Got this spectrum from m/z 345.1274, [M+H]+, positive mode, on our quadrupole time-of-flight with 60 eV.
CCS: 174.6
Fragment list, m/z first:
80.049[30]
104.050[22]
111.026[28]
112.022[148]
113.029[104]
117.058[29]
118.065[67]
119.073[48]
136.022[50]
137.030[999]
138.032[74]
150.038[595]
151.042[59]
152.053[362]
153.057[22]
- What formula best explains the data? C18H20N2O3S
- Can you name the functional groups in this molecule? carboxylic acid; amide; benzene ring; thiazole
- Enter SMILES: Cc1csc(C(NC(=O)CCc2ccc(C(=O)O)cc2)C2CC2)n1
- Which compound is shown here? 4-(2-{[cyclopropyl(4-methyl-1,3-thiazol-2-yl)methyl]carbamoyl}ethyl)benzoic acid
